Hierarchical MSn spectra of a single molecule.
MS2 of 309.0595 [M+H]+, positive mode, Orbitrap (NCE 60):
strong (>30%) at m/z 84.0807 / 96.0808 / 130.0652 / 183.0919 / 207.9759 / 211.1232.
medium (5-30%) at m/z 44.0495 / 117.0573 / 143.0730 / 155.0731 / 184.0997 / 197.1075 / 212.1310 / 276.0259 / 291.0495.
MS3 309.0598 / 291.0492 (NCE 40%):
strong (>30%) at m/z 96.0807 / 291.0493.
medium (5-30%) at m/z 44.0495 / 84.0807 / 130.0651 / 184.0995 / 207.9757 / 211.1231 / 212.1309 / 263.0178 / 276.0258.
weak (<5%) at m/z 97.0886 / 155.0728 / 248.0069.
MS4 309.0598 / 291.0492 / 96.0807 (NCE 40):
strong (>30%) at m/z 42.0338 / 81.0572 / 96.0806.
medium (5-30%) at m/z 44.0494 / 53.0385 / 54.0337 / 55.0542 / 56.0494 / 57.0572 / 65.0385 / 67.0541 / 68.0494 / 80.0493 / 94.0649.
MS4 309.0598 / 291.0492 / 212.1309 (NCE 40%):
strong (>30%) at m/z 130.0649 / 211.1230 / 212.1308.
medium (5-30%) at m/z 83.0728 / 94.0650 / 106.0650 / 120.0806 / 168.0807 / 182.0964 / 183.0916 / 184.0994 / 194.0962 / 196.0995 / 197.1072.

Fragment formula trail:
C14H18BrN2O+, minus H2O gives C14H16BrN2+, minus C8H6BrN gives C6H10N+
C14H18BrN2O+, minus H2O gives C14H16BrN2+, minus Br gives C14H16N2+
{"formula": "C14H17BrN2O", "smiles": "CN1CCCC1C(O)c1c[nH]c2ccc(Br)cc12", "name": "(S)-(5-bromo-1H-indol-3-yl)((R)-1-methylpyrrolidin-2-yl)methanol"}
